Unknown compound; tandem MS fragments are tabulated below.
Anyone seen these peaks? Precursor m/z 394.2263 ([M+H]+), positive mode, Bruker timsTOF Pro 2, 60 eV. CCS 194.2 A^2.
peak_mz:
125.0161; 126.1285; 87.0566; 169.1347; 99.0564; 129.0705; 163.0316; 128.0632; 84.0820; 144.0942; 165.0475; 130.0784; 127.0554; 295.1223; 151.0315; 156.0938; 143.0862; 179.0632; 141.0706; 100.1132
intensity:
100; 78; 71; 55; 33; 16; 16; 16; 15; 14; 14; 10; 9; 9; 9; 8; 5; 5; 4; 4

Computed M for [M+H]+: 394.2263 - 1.0073 = 393.2190
Formula: C21H32ClN3O2, +1.8 ppm, RDBE 7 (one of 47 candidates at 10 ppm).
Assigned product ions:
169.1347 C9H17N2O+, loss of C12H16ClNO
126.1285 C8H16N+, loss of C13H17ClN2O2
125.0161 C7H6Cl+, loss of C14H27N3O2; chlorobenzyl
99.0564 C4H7N2O+, loss of C17H26ClNO
87.0566 C3H7N2O+, loss of C18H26ClNO
The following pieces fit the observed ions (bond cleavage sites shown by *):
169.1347 *C(=O)NCCN1CCC(C)CC1
126.1285 *CCN1CCC(C)CC1
99.0564 *CCNC(=O)NC*
This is 1-{[4-(3-chlorophenyl)oxan-4-yl]methyl}-3-[2-(4-methylpiperidin-1-yl)ethyl]urea (C21H32ClN3O2): CC1CCN(CCNC(=O)NCC2(c3cccc(Cl)c3)CCOCC2)CC1
